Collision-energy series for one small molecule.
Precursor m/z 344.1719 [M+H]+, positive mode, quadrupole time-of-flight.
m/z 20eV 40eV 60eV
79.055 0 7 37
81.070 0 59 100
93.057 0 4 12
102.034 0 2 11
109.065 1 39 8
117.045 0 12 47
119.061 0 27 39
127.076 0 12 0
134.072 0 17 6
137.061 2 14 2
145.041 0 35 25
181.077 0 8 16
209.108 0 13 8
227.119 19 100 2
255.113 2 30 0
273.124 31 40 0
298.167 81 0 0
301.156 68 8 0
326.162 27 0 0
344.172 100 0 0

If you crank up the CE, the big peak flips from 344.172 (C17H22N5O3+) to 81.070 (C6H9+).
Fragments	326.162 C17H20N5O2+; 298.167 C16H20N5O+; 137.061 C8H9O2+; 127.076 C7H11O2+; 109.065 C7H9O+; 102.034 C7H4N+; 93.057 C6H7N+; 81.070 C6H9+
Formula	C17H21N5O3
Smiles	CCn1nnnc1-c1cccc(NC(=O)C2CCC(C(=O)O)CC2)c1
